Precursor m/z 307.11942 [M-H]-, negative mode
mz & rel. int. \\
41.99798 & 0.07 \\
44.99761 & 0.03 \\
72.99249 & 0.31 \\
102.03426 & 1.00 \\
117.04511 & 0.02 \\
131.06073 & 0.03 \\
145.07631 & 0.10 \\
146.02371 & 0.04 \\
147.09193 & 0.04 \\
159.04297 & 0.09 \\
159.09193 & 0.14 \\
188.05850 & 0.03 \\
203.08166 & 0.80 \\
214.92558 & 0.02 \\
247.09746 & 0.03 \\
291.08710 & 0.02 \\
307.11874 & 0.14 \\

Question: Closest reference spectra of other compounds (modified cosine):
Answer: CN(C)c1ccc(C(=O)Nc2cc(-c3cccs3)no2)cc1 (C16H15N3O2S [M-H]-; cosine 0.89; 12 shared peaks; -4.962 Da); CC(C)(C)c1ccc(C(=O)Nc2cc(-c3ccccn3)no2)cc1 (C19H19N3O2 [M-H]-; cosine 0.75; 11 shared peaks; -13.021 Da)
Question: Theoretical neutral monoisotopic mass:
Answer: 308.1273
Question: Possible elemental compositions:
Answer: C9H20N6O4S (+0.1 ppm), C17H16N4O2 (-2.0 ppm), C10H13FN10O (+3.0 ppm); 18 CHNOPSFCl formulas within 5 ppm
Question: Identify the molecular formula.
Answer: C17H16N4O2
Question: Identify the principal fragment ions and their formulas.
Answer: 247.09746 C15H11N4-, 159.04297 C8H5N3O-, 147.09193 C9H11N2-, 145.07631 C9H9N2-, 102.03426 C7H4N-, 41.99798 CNO-
Question: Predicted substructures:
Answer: amide, aniline nitrogen, benzene ring, pyridine
Question: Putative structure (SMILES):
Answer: CN(C)c1cccc(C(=O)Nc2cc(-c3cccnc3)no2)c1
Question: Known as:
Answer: 3-(DIMETHYLAMINO)-N-[3-(PYRIDIN-3-YL)-1,2-OXAZOL-5-YL]BENZAMIDE
Question: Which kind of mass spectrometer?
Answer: Orbitrap ID-X
Question: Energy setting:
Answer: NCE 45%
